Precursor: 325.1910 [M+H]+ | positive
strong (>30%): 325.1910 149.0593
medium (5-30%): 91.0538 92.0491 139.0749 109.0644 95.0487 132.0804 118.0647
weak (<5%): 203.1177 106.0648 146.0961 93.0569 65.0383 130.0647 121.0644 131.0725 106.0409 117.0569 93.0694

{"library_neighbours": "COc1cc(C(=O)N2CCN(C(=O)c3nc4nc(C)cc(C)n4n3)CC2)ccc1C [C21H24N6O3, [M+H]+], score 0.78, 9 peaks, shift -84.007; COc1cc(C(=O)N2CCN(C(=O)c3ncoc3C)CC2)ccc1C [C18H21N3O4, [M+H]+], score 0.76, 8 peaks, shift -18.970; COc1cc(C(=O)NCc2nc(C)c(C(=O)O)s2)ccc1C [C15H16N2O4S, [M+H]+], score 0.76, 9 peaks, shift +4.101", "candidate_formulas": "C20H24N2O2 (-0.2 ppm), C11H26FN6O2P (-0.5 ppm), C10H22F2N8O2 (+1.1 ppm), C12H28N4O4S (+1.8 ppm), C15H25ClN6 (+2.5 ppm); 13 CHNOPSFCl formulas within 5 ppm", "formula": "C20H24N2O2", "fragments": "149.0593 C9H9O2+, 92.0491 C6H6N+, 91.0538 C7H7+", "smiles": "COc1cc(C(=O)N2CCC(Cc3cccnc3)CC2)ccc1C", "instrument": "Orbitrap ID-X", "collision_energy": "merged NCE 15/20/45/60"}
